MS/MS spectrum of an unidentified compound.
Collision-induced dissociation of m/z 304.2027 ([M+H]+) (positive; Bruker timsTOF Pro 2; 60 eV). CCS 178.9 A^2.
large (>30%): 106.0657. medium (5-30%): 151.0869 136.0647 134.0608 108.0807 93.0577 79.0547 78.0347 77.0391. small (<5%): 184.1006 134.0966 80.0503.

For [M+H]+ the neutral molecule weighs 304.2027 - 1.0073 = 303.1954.
Considering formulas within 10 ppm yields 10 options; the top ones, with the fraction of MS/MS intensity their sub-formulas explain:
C10H25N9S +0.2 ppm, 88%
C17H25N3O2 +2.5 ppm, 100%
C12H26ClN7 +5.3 ppm, 33%
C10H22FN9O +7.5 ppm, 88%
C12H23F2N7 -9.5 ppm, 97%
No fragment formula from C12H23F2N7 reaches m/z 136.0647, yet C17H25N3O2 explains it as C7H8N2O+.
Of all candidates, C17H25N3O2 explains the product ions best (+2.5 ppm, RDBE 7).
The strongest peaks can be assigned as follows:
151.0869 C8H11N2O+, loss of C9H15NO
136.0647 C7H8N2O+, loss of C10H18NO
134.0608 C8H8NO+, loss of C9H18N2O
108.0807 C7H10N+, loss of C10H16N2O2
106.0657 C7H8N+, loss of C10H18N2O2
93.0577 C6H7N+, loss of C11H19N2O2
79.0547 C6H7+, loss of C11H19N3O2
78.0347 C5H4N+, loss of C12H22N2O2
77.0391 C6H5+, loss of C11H21N3O2
Formula C17H25N3O2 - structure CCc1cncc(C(=O)NC2CCCC2N2CCC(O)C2)c1.
